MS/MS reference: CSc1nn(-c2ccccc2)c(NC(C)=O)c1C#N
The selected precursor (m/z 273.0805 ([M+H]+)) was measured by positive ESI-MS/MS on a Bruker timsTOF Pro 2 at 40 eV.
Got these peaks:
strong (>30%): 119.061 131.061 156.056 157.064 158.072 183.067 [C10H7N4+] 184.075 216.047
